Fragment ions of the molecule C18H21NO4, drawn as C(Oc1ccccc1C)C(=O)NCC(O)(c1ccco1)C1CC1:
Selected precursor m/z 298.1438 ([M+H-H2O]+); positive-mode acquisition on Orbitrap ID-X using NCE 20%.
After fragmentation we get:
strong (>30%): 162.091 121.065 133.065 134.096 150.091
medium (5-30%): 270.149 105.070 191.094 298.144 122.096 148.076 81.033 132.081 93.070 134.060 163.099
